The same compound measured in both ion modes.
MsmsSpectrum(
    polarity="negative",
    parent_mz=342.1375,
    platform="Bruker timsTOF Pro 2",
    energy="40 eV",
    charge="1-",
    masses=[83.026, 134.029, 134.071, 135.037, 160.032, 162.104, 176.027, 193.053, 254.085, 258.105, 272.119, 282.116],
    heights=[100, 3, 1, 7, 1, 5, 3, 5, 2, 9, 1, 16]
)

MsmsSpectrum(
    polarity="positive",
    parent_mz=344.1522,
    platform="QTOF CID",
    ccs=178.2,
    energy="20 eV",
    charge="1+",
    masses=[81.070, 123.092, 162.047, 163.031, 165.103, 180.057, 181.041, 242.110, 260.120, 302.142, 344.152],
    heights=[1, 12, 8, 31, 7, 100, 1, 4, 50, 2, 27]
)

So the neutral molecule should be 343.1448 from 342.1375 as [M-H]-, 343.1449 from 344.1522 as [M+H]+.
{"formula": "C17H18FN5O2", "fragments": "from the [M-H]- precursor, 282.116 C15H13FN5-, 258.105 C14H13FN3O-, 162.104 C9H12N3-, 135.037 C7H4FN2-, 83.026 C3H3N2O-", "smiles": "c1(C(=O)NC2(c3noc(C)n3)CCCCC2)cc(F)cc2[nH]cnc12", "name": "6-fluoro-N-[1-(5-methyl-1,2,4-oxadiazol-3-yl)cyclohexyl]-1H-1,3-benzodiazole-4-carboxamide"}
